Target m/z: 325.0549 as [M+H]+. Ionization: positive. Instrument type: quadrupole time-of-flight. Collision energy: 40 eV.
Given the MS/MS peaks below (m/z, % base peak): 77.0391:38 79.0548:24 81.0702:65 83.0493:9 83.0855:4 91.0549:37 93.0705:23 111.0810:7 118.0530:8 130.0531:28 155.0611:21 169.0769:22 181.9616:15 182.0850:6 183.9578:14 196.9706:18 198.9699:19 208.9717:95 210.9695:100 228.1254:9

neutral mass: 324.0473
precursor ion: C14H18BrN2O2+
fragments: 208.9717 C8H6BrN2+; 169.0769 C11H9N2+; 130.0531 C8H6N2+; 93.0705 C7H9+; 91.0549 C7H7+; 81.0702 C6H9+; 79.0548 C6H7+; 77.0391 C6H5+
diagnostic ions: 77.0391 = phenyl
formula: C14H17BrN2O2
rdbe: 7
groups: alcohol, aniline nitrogen, nitrile, benzene ring, aryl bromide
smiles: C1(CCO)(CNc2ccc(Br)cc2C#N)CCOC1
